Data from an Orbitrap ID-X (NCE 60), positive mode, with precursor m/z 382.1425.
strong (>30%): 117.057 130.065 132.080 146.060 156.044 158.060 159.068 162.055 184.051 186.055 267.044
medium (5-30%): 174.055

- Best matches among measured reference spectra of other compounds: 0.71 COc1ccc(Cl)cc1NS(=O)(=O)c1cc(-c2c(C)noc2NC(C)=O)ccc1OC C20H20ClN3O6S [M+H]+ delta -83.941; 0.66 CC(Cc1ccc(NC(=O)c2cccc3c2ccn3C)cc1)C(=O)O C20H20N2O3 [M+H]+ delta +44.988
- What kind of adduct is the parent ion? [M+H]+
- Exact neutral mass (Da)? 381.1358
- Proposed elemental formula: C17H23N3O5S
- Major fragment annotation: 186.055 C11H8NO2+; 159.068 C10H9NO+; 158.060 C10H8NO+; 156.044 C10H6NO+
- Anyone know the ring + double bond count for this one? 8
- Anyone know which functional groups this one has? amide, methoxy, sulfonamide, benzene ring
- Compound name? N-{4-[3-(TERT-BUTYLSULFAMOYL)-4-METHOXYPHENYL]-3-METHYL-1,2-OXAZOL-5-YL}ACETAMIDE
- SMILES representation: O=C(C)Nc1onc(C)c1-c1ccc(OC)c(S(=O)(=O)NC(C)(C)C)c1
